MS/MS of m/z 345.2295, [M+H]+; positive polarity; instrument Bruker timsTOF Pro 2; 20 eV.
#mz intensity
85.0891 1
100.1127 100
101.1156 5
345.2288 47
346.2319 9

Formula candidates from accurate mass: C16H29FN4O3 (-0.4 ppm), C17H33N2O3P (-1.9 ppm), C19H28N4O2 (+2.9 ppm), C19H36OS2 (+4.3 ppm), C12H25FN10O (+7.4 ppm); 22 CHNOPSFCl formulas within 10 ppm. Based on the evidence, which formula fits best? C19H28N4O2. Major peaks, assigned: 100.1127 C6H14N+. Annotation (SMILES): CC(C)C(C(=O)N1CCC(n2c(=O)[nH]c3ccccc32)CC1)N(C)C. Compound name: 1-{1-[(2S)-2-(dimethylamino)-3-methylbutanoyl]piperidin-4-yl}-2,3-dihydro-1H-1,3-benzodiazol-2-one.
